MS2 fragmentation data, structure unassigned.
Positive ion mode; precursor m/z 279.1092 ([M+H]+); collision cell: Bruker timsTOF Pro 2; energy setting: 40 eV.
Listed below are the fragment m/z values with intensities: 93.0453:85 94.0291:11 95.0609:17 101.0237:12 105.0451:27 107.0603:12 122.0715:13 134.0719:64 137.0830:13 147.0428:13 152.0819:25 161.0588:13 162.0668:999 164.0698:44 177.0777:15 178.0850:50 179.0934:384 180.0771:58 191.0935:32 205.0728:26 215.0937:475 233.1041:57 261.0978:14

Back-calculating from [M+H]+, 279.1092 - 1.0073 yields a neutral mass of 278.1019 Da.
Exam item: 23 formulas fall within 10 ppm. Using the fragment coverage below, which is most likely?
C12H14N4O4 +1.5 ppm, 100%
C10H19N2O5P -4.4 ppm, 94%
C10H11FN8O -7.4 ppm, 100%
C12H14F4N2O -8.3 ppm, 99%
C11H17F2N2O2P +8.5 ppm, 95%
Rather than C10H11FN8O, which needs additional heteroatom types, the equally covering C12H14N4O4 is selected (+1.5 ppm, RDBE 8).
Explaining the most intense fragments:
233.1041 C11H13N4O2+, loss of formic acid (or H2O + CO) (CH2O2)
215.0937 C11H11N4O+, loss of CH4O3
191.0935 C9H11N4O+, loss of C3H4O3
179.0934 C8H11N4O+, loss of C4H4O3
162.0668 C8H8N3O+, loss of C4H7NO3
134.0719 C7H8N3+, loss of C5H7NO4
Fragment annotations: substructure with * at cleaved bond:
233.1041 *CCC(=O)Nc1ccc2c(n1)n(C)c(=O)n2C
179.0934 *Nc1ccc2c(n1)n(C)c(=O)n2C
162.0668 *c1ccc2c(n1)n(C)c(=O)n2C
The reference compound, c12ccc(NC(=O)CCC(=O)O)nc1n(C)c(=O)n2C, has the formula C12H14N4O4.
